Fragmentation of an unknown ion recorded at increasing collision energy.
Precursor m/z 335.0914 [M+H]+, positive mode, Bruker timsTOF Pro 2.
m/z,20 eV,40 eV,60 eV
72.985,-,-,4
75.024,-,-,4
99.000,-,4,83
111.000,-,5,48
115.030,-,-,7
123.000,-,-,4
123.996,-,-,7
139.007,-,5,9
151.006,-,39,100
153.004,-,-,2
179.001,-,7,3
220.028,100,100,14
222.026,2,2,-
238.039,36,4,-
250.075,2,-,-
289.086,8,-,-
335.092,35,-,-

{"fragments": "220.028 C10H7ClN3O+; 111.000 C6H4Cl+", "formula": "C15H15ClN4O3", "smiles": "n1c(C(=O)N(CC(=O)O)C2CC2)nn(-c2ccccc2Cl)c1C"}
